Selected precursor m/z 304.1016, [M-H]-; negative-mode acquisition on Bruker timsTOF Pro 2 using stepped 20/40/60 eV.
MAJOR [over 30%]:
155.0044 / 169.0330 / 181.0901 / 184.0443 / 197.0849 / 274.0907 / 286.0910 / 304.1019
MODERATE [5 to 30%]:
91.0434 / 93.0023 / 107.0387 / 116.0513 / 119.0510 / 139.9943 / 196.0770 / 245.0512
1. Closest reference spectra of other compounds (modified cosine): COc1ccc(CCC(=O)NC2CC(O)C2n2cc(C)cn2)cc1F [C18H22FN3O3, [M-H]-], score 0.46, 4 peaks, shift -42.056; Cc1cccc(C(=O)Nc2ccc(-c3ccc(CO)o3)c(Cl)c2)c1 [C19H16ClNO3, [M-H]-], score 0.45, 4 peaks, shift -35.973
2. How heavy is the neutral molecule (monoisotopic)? 305.1086
3. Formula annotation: C16H19NO3S
4. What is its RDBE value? 8
5. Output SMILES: CCS(=O)(=O)c1ccc(NCc2ccccc2CO)cc1
6. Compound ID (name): [2-({[4-(ethanesulfonyl)phenyl]amino}methyl)phenyl]methanol
